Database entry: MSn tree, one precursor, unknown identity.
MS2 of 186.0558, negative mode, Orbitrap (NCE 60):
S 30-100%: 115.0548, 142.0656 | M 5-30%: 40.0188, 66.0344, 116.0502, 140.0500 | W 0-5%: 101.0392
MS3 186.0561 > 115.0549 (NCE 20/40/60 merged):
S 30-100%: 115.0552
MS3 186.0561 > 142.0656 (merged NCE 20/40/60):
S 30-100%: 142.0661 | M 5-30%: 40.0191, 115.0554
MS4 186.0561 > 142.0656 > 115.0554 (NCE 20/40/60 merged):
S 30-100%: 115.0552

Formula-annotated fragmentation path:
C11H8NO2- -(CO2)-> C10H8N- -(CHN)-> C9H7-
Question: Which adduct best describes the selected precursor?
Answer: [M-H]-
Question: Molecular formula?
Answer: C11H9NO2
Question: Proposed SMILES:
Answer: O=C(O)c1ccc(-c2ccccc2)[nH]1
